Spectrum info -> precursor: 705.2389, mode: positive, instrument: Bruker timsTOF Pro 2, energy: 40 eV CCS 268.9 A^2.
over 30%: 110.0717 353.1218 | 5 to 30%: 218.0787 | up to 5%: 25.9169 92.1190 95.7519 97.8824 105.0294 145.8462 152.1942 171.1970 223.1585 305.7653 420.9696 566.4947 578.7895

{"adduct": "[2M+H]+", "formula": "C16H15F3N4O2", "fragments": "353.1218 C16H16F3N4O2+; 218.0787 C10H11F3NO+; 110.0717 C5H8N3+", "name": "1-(3-methylpyridazin-4-yl)-3-{1-[3-(trifluoromethoxy)phenyl]cyclopropyl}urea", "smiles": "FC(F)(F)Oc1cccc(C2(NC(=O)Nc3ccnnc3C)CC2)c1"}
